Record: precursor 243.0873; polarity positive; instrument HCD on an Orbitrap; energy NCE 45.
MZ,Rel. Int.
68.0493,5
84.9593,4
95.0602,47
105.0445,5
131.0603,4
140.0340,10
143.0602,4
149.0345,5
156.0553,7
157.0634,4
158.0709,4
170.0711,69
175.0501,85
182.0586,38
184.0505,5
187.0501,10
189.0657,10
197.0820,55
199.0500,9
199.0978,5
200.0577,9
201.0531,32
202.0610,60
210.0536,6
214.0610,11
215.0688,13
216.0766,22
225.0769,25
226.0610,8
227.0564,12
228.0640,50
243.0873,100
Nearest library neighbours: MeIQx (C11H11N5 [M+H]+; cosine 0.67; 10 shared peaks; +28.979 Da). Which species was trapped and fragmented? [M+H]+. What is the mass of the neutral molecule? 242.0804. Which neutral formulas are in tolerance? C8H15FO7 (-0.7 ppm), C12H10N4O2 (-1.5 ppm), C11H14O6 (+4.1 ppm), C9H19FO2S2 (-4.2 ppm); 9 CHNOPSFCl formulas within 5 ppm. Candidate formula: C12H10N4O2. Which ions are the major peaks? 228.0640 C11H8N4O2+; 197.0820 C11H9N4+; 182.0586 C10H6N4+. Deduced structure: OC(=O)c1ccn2cc(-c3cnn(C)c3)nc2c1.
